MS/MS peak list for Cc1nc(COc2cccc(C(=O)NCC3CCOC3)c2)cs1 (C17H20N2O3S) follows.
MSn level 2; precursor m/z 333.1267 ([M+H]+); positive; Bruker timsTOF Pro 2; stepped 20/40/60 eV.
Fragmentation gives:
tall (>30%):
112.0222 [C5H6NS+]; 232.0436 [C12H10NO2S+]; 333.1275 [C17H21N2O3S+]
medium (5-30%):
70.9959; 163.0221; 204.0488 [C11H10NOS+]
